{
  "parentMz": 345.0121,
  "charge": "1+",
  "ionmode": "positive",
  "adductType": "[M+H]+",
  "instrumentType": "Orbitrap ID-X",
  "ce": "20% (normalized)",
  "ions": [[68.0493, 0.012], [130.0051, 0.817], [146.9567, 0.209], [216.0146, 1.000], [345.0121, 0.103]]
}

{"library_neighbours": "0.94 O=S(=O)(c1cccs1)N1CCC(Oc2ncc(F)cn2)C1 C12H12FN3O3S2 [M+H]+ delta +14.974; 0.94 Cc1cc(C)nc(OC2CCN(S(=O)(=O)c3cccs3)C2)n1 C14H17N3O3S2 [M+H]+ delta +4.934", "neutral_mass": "344.0056", "candidate_formulas": "C10H11ClF2N2O5S (+0.9 ppm), C9H3F3N8O2S (-1.0 ppm), C13H13ClN2O3S2 (-2.3 ppm), C12H7F6O3P (+3.3 ppm); 73 CHNOPSFCl formulas within 5 ppm", "formula": "C13H13ClN2O3S2", "precursor_ion": "C13H14ClN2O3S2+", "smiles": "S(=O)(=O)(c1cccs1)N1CCC(Oc2ccncc2Cl)C1"}
